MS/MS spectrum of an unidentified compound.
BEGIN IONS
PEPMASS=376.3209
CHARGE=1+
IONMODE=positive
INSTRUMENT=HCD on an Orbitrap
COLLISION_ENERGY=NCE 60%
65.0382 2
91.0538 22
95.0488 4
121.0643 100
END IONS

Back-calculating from [M+H]+, 376.3209 - 1.0073 yields a neutral mass of 375.3136 Da.
Candidates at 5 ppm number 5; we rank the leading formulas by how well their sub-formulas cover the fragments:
C24H41NO2 -0.3 ppm, 100%
C19H42ClN5 +2.0 ppm, 0%
C17H41N7S -2.1 ppm, 0%
C21H42FNO3 -3.3 ppm, 0%
C17H38FN7O +3.8 ppm, 0%
In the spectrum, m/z 95.0488 is attributed to C6H7O+ from C24H41NO2, which C19H42ClN5 cannot reproduce.
We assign C24H41NO2, which fits the MS/MS peaks best (-0.3 ppm; RDBE = 5).
Breaking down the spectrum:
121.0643 C8H9O+, loss of C16H33NO
95.0488 C6H7O+, loss of C18H35NO
91.0538 C7H7+, loss of C17H35NO2; benzyl/tropylium
Conclusion: N-(3-Methoxybenzyl)palmitamide, C24H41NO2, CCCCCCCCCCCCCCCC(=O)NCc1cccc(OC)c1.
Which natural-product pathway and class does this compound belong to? Fatty acids > Fatty amides > N-acyl amines
Family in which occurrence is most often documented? Brassicaceae
